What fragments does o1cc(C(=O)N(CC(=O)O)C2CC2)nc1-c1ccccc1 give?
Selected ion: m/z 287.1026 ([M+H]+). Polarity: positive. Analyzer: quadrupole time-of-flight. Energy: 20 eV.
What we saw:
116.050:5 144.045:4 172.040:100 190.050:16 241.097:3 287.103:4
Collision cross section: 164.7
